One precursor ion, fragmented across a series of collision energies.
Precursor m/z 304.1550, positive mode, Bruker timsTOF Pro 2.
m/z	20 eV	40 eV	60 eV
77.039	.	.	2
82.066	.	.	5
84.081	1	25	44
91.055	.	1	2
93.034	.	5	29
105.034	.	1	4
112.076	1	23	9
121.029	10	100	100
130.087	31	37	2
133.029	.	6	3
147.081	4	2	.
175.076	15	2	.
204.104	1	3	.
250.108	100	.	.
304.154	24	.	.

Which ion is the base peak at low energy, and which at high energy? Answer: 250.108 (C13H16NO4+) and 121.029 (C7H5O2+), respectively.
- Fragmented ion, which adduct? [M+H]+
- Which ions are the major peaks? 250.108 C13H16NO4+, 175.076 C11H11O2+, 130.087 C6H12NO2+, 121.029 C7H5O2+, 112.076 C6H10NO+, 93.034 C6H5O+, 84.081 C5H10N+
- Assigned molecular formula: C17H21NO4
- Compound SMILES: CC1(C(=O)O)CCN(C(=O)c2ccccc2OCC2CC2)C1
- What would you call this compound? 1-[2-(cyclopropylmethoxy)benzoyl]-3-methylpyrrolidine-3-carboxylic acid
